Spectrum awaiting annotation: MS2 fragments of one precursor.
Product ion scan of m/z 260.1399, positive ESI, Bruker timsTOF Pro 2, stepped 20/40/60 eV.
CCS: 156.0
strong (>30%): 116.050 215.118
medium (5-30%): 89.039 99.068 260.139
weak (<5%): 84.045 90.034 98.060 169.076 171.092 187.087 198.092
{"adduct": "[M+H]+", "neutral_losses": "CH3NO (formamide (or NH3 + CO)) to 215.118", "formula": "C14H17N3O2", "smiles": "CC1OCCN(Cc2ccccc2C#N)C1C(N)=O"}
